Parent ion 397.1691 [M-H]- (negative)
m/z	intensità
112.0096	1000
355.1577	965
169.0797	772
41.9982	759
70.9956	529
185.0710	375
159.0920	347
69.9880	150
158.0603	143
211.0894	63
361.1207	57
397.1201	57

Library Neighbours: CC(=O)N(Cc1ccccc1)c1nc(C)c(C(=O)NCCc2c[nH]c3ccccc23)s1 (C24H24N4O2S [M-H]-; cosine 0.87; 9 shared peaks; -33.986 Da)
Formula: C21H26N4O2S
Precursor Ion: C21H25N4O2S-
Diagnostic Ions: 41.9982 = cyanate
Smiles: CC(=O)N(CC(C)C)c1nc(C)c(C(=O)NCCc2c[nH]c3ccccc23)s1
Instrument: Orbitrap ID-X, MSn scans merged into one pseudo-MS2
Collision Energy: stepped or merged NCE 15/20/40/60
